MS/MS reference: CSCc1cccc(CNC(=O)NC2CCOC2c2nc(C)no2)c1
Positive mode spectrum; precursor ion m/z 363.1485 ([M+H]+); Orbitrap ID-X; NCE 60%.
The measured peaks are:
56.0492 100 C3H6N+
58.0285 4 C2H4NO+
79.0539 5 C6H7+
86.0596 9 C4H8NO+
97.0280 9 C5H5O2+
103.0538 4 C8H7+
104.0617 2 C8H8+
105.0695 72 C8H9+
120.0804 10 C8H10N+
146.0597 9 C9H8NO+
153.0654 4 C7H9N2O2+
